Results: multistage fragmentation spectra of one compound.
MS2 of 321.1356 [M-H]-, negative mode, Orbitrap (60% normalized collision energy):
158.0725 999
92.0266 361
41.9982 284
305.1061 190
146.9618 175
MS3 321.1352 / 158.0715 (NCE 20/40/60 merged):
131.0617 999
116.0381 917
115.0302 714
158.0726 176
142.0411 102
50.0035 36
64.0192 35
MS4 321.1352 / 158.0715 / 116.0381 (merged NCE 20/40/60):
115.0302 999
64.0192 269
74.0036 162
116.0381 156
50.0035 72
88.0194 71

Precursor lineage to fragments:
C18H17N4O2-, minus C9H9NO2 gives C9H8N3-, minus C2H4N gives C7H4N2-
{"formula": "C18H18N4O2", "smiles": "COc1cccc(C(=O)NCc2ccnc(-c3cnn(C)c3)c2)c1"}
